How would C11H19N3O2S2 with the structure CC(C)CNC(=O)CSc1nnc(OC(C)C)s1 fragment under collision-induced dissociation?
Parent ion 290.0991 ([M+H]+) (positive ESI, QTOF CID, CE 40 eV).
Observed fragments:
m/z 71.025 : 52, 72.081 : 10 = C4H10N+, 74.097 : 8 = C4H12N+, 76.952 : 14, 87.002 : 8 = C2H3N2S+, 102.996 : 9 = C2H3N2OS+, 146.064 : 20 = C6H12NOS+, 146.969 : 73 = C3H3N2OS2+, 173.979 : 10 = C4H4N3OS2+, 174.964 : 100 = C4H3N2O2S2+, 176.959 : 15
